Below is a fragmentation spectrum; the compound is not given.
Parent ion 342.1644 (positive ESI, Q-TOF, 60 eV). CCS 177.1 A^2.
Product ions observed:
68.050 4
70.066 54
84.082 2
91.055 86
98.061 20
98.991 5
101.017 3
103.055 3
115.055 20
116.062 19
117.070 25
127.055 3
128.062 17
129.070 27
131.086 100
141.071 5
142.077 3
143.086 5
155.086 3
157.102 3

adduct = [M+H]+
formula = C19H23N3OS
smiles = Cc1nnsc1C(=O)N1CCCC1CC1CCCc2ccccc21
